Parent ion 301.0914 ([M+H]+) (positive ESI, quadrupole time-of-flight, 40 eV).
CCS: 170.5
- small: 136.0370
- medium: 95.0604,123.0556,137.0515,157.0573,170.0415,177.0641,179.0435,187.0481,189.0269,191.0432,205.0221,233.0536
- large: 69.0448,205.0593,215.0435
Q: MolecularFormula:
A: C12H11F3N4O2
Q: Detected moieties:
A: amide; pyridine; imidazole; trifluoromethyl
Q: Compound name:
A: 2-(1H-imidazol-1-yl)-N-[2-oxo-5-(trifluoromethyl)-1,2-dihydropyridin-3-yl]propanamide
Q: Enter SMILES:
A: CC(C(=O)Nc1cc(C(F)(F)F)c[nH]c1=O)n1ccnc1
